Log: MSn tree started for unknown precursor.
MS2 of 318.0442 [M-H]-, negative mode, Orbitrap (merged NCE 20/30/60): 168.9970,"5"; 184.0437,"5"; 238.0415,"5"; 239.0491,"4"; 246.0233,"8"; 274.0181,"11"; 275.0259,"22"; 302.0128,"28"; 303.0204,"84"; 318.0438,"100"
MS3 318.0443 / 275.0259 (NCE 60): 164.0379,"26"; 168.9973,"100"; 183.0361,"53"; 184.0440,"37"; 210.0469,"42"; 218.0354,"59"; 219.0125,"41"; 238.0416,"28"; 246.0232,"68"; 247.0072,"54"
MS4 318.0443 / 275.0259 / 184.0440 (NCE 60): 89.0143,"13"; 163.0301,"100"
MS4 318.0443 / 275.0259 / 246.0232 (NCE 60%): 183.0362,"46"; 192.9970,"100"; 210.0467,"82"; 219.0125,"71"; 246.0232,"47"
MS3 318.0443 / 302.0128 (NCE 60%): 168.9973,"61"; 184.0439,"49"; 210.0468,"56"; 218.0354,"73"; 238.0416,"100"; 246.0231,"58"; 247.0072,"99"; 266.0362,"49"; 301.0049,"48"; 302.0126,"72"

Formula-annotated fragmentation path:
C15H10ClFN3O2-, minus C2H3O gives C13H7ClFN3O-, minus CHO gives C12H6ClFN3-
C15H10ClFN3O2-, minus CH4 gives C14H6ClFN3O2-
- What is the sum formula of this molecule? C15H11ClFN3O2
- Inferred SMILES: COc1cc2ncnc(Nc3ccc(F)c(Cl)c3)c2cc1O
